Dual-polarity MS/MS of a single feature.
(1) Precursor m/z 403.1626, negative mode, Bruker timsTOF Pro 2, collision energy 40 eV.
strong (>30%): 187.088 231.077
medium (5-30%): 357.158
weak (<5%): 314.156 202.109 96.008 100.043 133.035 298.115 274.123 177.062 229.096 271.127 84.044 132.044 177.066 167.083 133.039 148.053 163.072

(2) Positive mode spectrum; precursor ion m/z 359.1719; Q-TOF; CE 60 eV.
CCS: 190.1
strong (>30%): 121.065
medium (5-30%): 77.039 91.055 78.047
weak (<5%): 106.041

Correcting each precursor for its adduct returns 358.1644 from 403.1626 as [M+HCOO]-, 358.1646 from 359.1719 as [M+H]+.
{"formula": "C18H22N4O4", "fragments": "from the [M+H]+ precursor, 121.065 C8H9O+; 91.055 C7H7+; 78.047 C6H6+; 77.039 C6H5+", "smiles": "COc1ccc(Cn2cc(C(=O)N3CCOC(CC(N)=O)C3)cn2)cc1"}
